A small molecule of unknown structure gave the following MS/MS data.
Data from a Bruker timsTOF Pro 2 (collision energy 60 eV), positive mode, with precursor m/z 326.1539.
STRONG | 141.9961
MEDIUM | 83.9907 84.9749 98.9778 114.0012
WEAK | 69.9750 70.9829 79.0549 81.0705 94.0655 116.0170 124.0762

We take [M+H]+, so the intact neutral weighs 326.1539 - 1.0073 = 325.1466 Da.
The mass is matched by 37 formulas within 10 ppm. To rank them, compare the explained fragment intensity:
C15H23N3O3S +1.9 ppm, 100%
C10H24ClN7OS +4.5 ppm, 100%
C9H24N7O2PS +5.1 ppm, 100%
C12H21F2N3O5 +5.2 ppm, 80%
C12H25Cl2N5O +9.3 ppm, 71%
Candidate C15H23N3O3S preferred (+1.9 ppm, RDBE 6); candidates such as C10H24ClN7OS achieve the same coverage only with more heteroatom kinds.
My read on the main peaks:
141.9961 C5H4NO2S+, loss of C10H20N2O
114.0012 C4H4NOS+, loss of C11H20N2O2
98.9778 C3HNOS+, loss of C12H23N2O2
84.9749 C3HOS+, loss of C12H23N3O2
83.9907 C3H2NS+, loss of C12H22N2O3
81.0705 C6H9+, loss of C9H15N3O3S
79.0549 C6H7+, loss of C9H17N3O3S
70.9829 C2HNS+, loss of C13H23N2O3
This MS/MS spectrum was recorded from COc1cc(C(=O)NC2CC(N3CCOCC3)C2(C)C)sn1, which has the formula C15H23N3O3S.
